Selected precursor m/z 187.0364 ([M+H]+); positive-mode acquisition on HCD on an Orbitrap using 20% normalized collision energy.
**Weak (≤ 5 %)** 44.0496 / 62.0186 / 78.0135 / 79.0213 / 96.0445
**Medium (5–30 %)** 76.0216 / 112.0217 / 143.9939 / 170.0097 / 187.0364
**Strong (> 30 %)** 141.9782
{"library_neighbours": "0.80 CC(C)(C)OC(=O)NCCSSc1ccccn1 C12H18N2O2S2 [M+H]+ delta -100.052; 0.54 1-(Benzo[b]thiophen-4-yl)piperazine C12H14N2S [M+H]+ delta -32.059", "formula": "C7H10N2S2", "fragments": "170.0097 C7H8NS2+, 143.9939 C5H6NS2+, 141.9782 C5H4NS2+, 112.0217 C5H6NS+, 76.0216 C2H6NS+", "neutral_losses": "H3N (ammonia) to 170.0097", "smiles": "c1cccc(SSCCN)n1"}
